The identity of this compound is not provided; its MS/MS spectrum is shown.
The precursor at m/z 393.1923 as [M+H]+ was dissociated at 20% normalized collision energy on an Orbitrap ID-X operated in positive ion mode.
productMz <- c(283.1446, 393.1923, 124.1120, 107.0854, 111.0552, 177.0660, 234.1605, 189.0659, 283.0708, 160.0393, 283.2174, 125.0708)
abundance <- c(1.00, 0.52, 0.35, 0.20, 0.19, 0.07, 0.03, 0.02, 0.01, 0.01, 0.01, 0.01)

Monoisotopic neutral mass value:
392.1848
Note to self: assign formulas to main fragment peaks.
283.1446 C17H19N2O2+; 177.0660 C9H9N2O2+; 124.1120 C8H14N+; 111.0552 C5H7N2O+; 107.0854 C8H11+
Precursor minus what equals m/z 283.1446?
C5H6N2O
What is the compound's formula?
C22H24N4O3
What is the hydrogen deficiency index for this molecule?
13
Write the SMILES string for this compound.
Cc1cnc(OCC23CCCC2CN(C(=O)Cc2noc4ccccc24)C3)nc1
